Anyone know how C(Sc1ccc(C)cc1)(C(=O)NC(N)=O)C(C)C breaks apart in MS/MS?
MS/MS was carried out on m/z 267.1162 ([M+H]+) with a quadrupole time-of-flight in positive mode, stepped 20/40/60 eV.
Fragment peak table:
77.0393 6 C6H5+
79.0545 5 C6H7+
87.0265 7 C4H7S+
91.0538 3 C7H7+
123.0270 36 C7H7S+
137.0426 19 C8H9S+
177.0740 8 C11H13S+
179.0896 100 C11H15S+
